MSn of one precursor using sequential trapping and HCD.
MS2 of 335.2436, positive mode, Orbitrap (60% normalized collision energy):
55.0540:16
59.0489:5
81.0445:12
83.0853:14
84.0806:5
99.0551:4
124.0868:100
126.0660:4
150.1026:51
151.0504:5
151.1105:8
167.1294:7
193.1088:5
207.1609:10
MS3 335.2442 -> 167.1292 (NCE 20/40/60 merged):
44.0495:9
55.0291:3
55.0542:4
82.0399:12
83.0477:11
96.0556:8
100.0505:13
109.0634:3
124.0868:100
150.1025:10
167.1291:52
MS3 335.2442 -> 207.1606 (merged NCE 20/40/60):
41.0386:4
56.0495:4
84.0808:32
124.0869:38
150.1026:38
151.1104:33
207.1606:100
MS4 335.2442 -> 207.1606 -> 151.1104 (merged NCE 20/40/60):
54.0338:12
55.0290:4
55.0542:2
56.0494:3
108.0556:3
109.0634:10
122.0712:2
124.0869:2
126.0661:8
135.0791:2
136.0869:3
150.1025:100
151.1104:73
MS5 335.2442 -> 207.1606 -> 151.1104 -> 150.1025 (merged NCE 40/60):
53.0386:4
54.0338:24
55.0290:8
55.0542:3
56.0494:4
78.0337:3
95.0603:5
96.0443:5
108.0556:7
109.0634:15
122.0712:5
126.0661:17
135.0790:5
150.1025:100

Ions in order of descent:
C18H31N4O2+ -(C10H16O2)-> C8H15N4+
C18H31N4O2+ -(C7H12O2)-> C11H19N4+ -(C3H6N)-> C8H13N3+ -(H)-> C8H12N3+
Adduct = [M+H]+
Formula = C18H30N4O2
Smiles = CC(NC(=O)C(CC)OC1CCCCC1)c1nnc2n1CCCC2
